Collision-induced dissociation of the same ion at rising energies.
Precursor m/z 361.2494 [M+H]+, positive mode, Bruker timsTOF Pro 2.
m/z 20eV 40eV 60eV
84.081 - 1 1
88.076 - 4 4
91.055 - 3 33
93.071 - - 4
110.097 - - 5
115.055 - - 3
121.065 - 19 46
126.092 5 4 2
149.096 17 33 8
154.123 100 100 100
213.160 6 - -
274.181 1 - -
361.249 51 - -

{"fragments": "154.123 C9H16NO+; 149.096 C10H13O+; 121.065 C8H9O+; 91.055 C7H7+", "formula": "C21H32N2O3", "smiles": "COc1ccccc1C(C)(C)NC(=O)CC1(N2CCOCC2)CCCC1"}
